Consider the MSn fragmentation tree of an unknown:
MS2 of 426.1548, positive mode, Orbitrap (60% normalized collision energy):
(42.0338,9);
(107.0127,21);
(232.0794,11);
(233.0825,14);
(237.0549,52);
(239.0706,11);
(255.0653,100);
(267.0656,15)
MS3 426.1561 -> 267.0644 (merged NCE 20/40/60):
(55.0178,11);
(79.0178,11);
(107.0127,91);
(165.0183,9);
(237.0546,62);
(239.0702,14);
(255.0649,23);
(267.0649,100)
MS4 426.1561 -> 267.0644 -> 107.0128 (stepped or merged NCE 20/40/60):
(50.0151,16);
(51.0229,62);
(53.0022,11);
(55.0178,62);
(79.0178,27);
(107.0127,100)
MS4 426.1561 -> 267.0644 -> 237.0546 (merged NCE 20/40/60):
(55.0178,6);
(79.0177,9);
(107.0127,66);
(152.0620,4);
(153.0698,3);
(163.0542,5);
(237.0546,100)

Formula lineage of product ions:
C23H24NO7+ -(C7H13NO3)-> C16H11O4+ -(CH2O)-> C15H9O3+
- Which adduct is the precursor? [M+H]+
- Proposed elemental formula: C23H23NO7
- What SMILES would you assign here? CC(C)CC(NC(=O)COc1cc(O)c2c(=O)cc(-c3ccccc3)oc2c1)C(=O)O
